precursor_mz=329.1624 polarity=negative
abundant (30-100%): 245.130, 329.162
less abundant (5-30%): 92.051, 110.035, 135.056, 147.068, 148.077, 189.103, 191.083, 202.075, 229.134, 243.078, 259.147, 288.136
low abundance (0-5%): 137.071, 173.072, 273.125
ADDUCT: [M-H]-
NEUTRAL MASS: 330.1692
FORMULA: C17H22N4O3
FRAGMENTS: 245.130 C14H17N2O2-; 191.083 C10H11N2O2-; 148.077 C9H10NO-
SMILES: CCC(=O)Nc1cccc(C(=O)NC(c2nc(C)no2)C(C)C)c1
INSTRUMENT: Bruker timsTOF Pro 2
COLLISION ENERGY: stepped 20/40/60 eV
CCS: 188.6
